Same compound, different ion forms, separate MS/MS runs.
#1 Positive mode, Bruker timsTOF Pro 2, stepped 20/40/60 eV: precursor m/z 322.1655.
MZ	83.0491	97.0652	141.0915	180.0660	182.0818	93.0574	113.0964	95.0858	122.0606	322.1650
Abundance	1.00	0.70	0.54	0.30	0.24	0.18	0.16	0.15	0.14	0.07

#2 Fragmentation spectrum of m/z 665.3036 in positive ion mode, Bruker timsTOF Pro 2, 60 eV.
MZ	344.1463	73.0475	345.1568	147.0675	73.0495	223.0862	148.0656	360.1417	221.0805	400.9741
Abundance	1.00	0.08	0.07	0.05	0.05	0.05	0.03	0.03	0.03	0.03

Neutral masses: 321.1582 from 322.1655 as [M+H]+; 321.1572 from 665.3036 as [2M+Na]+.
Which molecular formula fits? C17H23NO5
Fragment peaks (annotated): from the [2M+Na]+ precursor, 344.1463 C17H23NNaO5+, 147.0675 C9H9NO+
Proposed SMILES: Cc1cc(OCC(=O)O)ccc1NC(=O)C(C)C1CCOCC1
Name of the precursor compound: 2-{3-methyl-4-[2-(oxan-4-yl)propanamido]phenoxy}acetic acid
